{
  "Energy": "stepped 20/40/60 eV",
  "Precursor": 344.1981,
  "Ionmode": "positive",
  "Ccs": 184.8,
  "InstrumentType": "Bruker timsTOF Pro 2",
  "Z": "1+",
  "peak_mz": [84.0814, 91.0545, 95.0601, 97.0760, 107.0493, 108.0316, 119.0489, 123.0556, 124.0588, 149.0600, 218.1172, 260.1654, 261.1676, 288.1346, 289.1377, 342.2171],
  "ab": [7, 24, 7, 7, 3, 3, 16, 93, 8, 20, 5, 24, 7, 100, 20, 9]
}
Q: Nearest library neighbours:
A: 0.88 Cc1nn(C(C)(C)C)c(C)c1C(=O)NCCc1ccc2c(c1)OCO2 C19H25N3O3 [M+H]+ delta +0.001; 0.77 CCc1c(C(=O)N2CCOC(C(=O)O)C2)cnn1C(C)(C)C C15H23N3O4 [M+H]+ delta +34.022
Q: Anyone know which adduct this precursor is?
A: [M+H]+
Q: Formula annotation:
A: C19H25N3O3
Q: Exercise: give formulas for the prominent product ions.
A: 288.1346 C15H18N3O3+, 123.0556 C6H7N2O+, 91.0545 C7H7+
Q: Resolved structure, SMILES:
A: CCc1c(C(=O)NCCc2ccc3c(c2)OCO3)cnn1C(C)(C)C
